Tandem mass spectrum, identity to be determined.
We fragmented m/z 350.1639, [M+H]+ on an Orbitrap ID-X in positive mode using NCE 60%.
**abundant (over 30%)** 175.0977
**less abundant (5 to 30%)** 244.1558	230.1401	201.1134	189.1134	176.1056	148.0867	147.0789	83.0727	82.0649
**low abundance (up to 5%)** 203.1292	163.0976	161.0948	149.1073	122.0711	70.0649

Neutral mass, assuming [M+H]+: 350.1639 - 1.0073 = 349.1566 Da.
Formula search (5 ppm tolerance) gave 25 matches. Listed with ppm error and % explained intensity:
C16H23N5O2S -1.8 ppm, 100%
C14H17F2N9 -2.5 ppm, 100%
C16H20F5N3 -3.2 ppm, 38%
C16H20FN5O3 +4.6 ppm, 100%
Equal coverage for C16H23N5O2S and C14H17F2N9 in the MS/MS; the formula we report is C16H23N5O2S (-1.8 ppm, RDBE 8).
Assigned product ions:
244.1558 C13H18N5+, loss of C3H6O2S
230.1401 C12H16N5+, loss of C4H8O2S
189.1134 C10H13N4+, loss of C6H11NO2S
176.1056 C9H12N4+, loss of C7H12NO2S
175.0977 C9H11N4+, loss of C7H13NO2S
147.0789 C8H9N3+, loss of C8H15N2O2S
82.0649 C5H8N+, loss of C11H16N4O2S
The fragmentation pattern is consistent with Cc1cc(N2CCC(N(C)S(=O)(=O)C3CC3)C2)n2nc(C)cc2n1, formula C16H23N5O2S.
